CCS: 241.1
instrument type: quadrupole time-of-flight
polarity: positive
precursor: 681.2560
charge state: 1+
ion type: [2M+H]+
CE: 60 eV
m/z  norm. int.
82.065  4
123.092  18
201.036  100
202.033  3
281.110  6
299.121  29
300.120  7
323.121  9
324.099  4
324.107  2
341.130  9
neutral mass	340.1235
precursor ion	C32H37F4N4O8+
fragments	323.121 C16H17F2N2O3+, 299.121 C14H17F2N2O3+, 201.036 C9H7F2O3+, 123.092 C7H11N2+, 82.065 C5H8N+
formula	C16H18F2N2O4
rdbe	8
groups	amide; lactam; methoxy; benzene ring; pyrrolidine
smiles	COc1cc(C(=O)N2C3CCC2CC(=O)NC3)ccc1OC(F)F
